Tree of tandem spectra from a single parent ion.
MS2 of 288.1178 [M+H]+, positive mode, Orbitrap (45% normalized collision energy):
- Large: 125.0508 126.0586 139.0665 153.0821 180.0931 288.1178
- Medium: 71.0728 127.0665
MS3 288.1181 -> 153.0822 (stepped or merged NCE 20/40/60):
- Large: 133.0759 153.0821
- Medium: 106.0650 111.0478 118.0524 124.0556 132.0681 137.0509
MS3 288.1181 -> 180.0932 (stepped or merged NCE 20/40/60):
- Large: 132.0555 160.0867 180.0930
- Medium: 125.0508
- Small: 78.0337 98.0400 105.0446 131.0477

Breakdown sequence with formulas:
C12H19FN3O2S+ -(C4H9NO2S)-> C8H10FN2+
C12H19FN3O2S+ -(C3H8O2S)-> C9H11FN3+
Chemical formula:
C12H18FN3O2S
Structure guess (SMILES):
CCS(=O)(=O)N1CCN(c2ccncc2F)C(C)C1
